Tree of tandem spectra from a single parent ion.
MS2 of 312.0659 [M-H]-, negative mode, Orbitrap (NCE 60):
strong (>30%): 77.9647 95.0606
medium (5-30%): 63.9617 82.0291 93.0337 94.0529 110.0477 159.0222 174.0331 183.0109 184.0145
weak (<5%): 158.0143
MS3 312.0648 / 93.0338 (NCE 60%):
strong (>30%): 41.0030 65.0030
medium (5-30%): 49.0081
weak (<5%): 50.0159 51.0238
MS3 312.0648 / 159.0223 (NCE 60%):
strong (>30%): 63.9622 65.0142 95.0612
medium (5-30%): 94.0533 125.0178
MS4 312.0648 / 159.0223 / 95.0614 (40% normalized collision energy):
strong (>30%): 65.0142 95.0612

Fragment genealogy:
C12H14N3O5S-, minus C6H9N3O4S gives C6H5O-
C12H14N3O5S-, minus C7H7NO3 gives C5H7N2O2S-, minus O2S gives C5H7N2-
Composition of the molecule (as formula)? C12H15N3O5S
Can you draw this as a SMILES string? Cc1n[nH]c(C)c1S(=O)(=O)NCc1cc(C(=O)O)c(C)o1
